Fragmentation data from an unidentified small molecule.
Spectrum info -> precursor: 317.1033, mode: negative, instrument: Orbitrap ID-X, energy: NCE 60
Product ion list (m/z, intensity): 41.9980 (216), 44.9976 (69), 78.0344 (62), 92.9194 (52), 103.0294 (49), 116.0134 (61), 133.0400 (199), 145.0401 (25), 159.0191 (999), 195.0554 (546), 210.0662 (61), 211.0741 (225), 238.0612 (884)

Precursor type [M-H]-; M(neutral) = 317.1033 + 1.0073 = 318.1106 Da.
Against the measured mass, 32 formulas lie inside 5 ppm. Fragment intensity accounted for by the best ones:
C10H15F5N4O2 -3.0 ppm, 60%
C18H14N4O2 -3.5 ppm, 98%
C9H16FN8O2P -3.8 ppm, 98%
C11H19N4O5P +4.0 ppm, 70%
C10H16ClFN8O -4.4 ppm, 96%
Rather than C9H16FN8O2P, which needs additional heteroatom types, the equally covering C18H14N4O2 is selected (-3.5 ppm, RDBE 14).
Observed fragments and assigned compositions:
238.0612 C13H8N3O2-, loss of C5H5N
211.0741 C12H9N3O-, loss of C6H4NO
195.0554 C12H7N2O-, loss of C6H6N2O
159.0191 C8H3N2O2-, loss of C10H10N2
41.9980 CNO-, loss of C17H13N3O; cyanate
Best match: O=C(Nc1ccccc1NC(=O)c1ccncc1)c1ccncc1 [C18H14N4O2]
